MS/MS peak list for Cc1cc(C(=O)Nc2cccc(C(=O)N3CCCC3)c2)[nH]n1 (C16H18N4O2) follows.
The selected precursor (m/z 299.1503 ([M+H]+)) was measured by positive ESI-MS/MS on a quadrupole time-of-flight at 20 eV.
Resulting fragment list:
[228.077, 1.00; 191.119, 0.76; 299.150, 0.55; 109.040, 0.22]
